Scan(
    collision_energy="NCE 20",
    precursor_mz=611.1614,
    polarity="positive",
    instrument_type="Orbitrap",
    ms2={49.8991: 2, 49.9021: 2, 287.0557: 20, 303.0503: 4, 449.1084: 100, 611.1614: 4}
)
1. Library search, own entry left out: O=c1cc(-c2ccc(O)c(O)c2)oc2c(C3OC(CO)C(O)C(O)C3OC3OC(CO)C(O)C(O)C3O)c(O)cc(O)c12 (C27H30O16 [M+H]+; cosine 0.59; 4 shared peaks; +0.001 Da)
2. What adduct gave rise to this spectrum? [M+H]+
3. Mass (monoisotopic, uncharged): 610.1534
4. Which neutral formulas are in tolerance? C33H28ClN4O4P (+0.7 ppm), C27H30O16 (+1.2 ppm), C32H24ClF5N4O (-2.9 ppm), C27H22ClF3N10O2 (-4.4 ppm); 505 CHNOPSFCl formulas within 5 ppm
5. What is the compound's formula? C27H30O16
6. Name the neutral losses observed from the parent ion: C6H10O5 (an anhydrohexose) to 449.1084
7. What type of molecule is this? Flavonoid glycosides
8. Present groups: phenol; alcohol; glycoside; benzene ring
9. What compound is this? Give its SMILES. O=c1cc(-c2ccc(OC3OC(CO)C(O)C(O)C3O)c(OC3OC(CO)C(O)C(O)C3O)c2)oc2cc(O)cc(O)c12
10. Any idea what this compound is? Luteolin 3',4'-di-O-beta-D-glucopyranoside
